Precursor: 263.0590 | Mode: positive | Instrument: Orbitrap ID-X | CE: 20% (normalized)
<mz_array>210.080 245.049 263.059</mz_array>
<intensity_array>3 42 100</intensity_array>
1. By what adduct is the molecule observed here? [M+H]+
2. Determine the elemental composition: C13H11ClN2O2
3. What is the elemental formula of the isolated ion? C13H12ClN2O2+
4. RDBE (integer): 9
5. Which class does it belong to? Organoheterocyclic compounds > Pyridines and derivatives > Pyridinecarboxylic acids and derivatives
6. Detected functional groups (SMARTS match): carboxylic acid, aniline nitrogen, benzene ring, pyridine, aryl chloride
7. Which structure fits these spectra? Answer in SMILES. n1cccc(C(=O)O)c1Nc1cccc(Cl)c1C
8. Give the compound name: Clonixin
